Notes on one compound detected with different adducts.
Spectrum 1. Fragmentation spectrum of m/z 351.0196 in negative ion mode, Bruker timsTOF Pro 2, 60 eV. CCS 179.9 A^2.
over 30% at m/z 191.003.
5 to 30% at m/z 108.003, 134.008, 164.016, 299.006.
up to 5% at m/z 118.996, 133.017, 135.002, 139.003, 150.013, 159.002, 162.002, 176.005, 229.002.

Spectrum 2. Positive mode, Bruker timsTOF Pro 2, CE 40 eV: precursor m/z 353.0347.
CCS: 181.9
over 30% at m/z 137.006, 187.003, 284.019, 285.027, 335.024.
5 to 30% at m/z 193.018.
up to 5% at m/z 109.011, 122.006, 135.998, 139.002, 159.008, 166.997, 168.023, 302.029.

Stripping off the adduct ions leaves 352.0269 from 351.0196 as [M-H]-, 352.0274 from 353.0347 as [M+H]+.
Q: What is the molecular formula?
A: C14H10F2N4OS2
Q: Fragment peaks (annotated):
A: from the [M-H]- precursor, 299.006 C13H7N4OS2-, 191.003 C7H3N4OS-, 135.002 C6H3N2S-, 134.008 C7H4NS-
Q: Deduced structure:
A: O=C(Nc1nnc(-c2cccs2)[nH]1)c1ccc(SC(F)F)cc1
